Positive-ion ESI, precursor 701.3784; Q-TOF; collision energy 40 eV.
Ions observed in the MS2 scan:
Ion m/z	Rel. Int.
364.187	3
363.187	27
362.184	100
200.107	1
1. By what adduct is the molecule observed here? [2M+Na]+
2. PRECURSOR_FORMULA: C40H50N6NaO4+
3. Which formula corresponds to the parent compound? C20H25N3O2
4. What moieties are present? urea, benzene ring, pyridine
5. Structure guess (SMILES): Cc1ccc(CNC(=O)N2Cc3ccccc3OC(C)(C)C2)nc1C
6. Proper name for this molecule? N-[(5,6-dimethylpyridin-2-yl)methyl]-2,2-dimethyl-2,3,4,5-tetrahydro-1,4-benzoxazepine-4-carboxamide
